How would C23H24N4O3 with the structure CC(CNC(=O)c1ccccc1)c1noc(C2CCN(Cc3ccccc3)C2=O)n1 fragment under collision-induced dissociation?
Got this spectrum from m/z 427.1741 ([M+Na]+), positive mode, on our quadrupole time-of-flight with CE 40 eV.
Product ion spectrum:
m/z: 105.034 Int.: 322 (C7H5O+)
m/z: 162.094 Int.: 299
m/z: 197.083 Int.: 82
m/z: 224.069 Int.: 139
m/z: 226.096 Int.: 433 (C11H13N3NaO+)
m/z: 266.090 Int.: 204 (C13H13N3NaO2+)
m/z: 305.139 Int.: 57
m/z: 427.175 Int.: 1000 (C23H24N4NaO3+)
Ion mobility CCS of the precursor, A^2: 202.2
